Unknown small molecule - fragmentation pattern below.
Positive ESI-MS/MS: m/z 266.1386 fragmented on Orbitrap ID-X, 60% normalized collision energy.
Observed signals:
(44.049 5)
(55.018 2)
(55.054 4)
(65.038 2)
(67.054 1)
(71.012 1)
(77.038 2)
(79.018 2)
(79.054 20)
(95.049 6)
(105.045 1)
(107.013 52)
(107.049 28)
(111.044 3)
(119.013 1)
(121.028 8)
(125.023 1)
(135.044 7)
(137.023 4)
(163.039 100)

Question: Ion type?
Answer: [M+H]+
Question: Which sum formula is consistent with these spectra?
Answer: C14H19NO4
Question: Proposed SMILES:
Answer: CC(O)CCN(C)C(=O)c1cccc2c1OCCO2
